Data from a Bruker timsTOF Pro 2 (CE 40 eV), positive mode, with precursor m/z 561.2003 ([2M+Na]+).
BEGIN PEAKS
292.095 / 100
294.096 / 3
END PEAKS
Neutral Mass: 269.1052
Formula: C16H15NO3
Fragments: 292.095 C16H15NNaO3+
